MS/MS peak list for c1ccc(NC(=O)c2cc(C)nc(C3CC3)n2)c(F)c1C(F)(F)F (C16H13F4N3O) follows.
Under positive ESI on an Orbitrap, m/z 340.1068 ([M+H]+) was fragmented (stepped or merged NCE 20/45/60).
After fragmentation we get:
# s, 30-100%
340.1065, 133.0757, 68.0492
# m, 5-30%
66.0335, 92.0491
# w, 0-5%
322.0965, 132.0679, 106.0649
